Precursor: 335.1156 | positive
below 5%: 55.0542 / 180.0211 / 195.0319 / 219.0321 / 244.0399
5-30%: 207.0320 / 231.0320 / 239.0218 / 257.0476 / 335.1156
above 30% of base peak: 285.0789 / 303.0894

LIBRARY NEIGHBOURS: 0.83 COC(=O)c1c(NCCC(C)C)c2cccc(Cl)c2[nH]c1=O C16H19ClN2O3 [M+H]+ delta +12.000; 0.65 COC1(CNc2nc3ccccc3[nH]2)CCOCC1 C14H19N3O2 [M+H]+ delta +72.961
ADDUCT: [M+H]+
NEUTRAL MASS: 334.1084
CANDIDATE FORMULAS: C17H19ClN2O3 (-0.3 ppm), C9H23ClN4O5S (+1.7 ppm), C10H25Cl2N4O2P (-2.7 ppm), C9H16FN8O3P (+4.9 ppm); 36 CHNOPSFCl formulas within 5 ppm
FORMULA: C17H19ClN2O3
FRAGMENTS: 303.0894 C16H16ClN2O2+; 285.0789 C16H14ClN2O+; 257.0476 C14H10ClN2O+; 239.0218 C10H8ClN2O3+; 207.0320 C10H8ClN2O+
NEUTRAL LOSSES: CH4O (methanol) to 303.0894
RDBE: 9
CLASS: Quinolones and derivatives
SMILES: C(=O)(OC)c1c(NC2CCCCC2)c2cccc(Cl)c2[nH]c1=O
NAME: METHYL 8-CHLORO-4-(CYCLOHEXYLAMINO)-2-OXO-1,2-DIHYDROQUINOLINE-3-CARBOXYLATE
INSTRUMENT: Orbitrap ID-X
COLLISION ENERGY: merged NCE 20/30/60
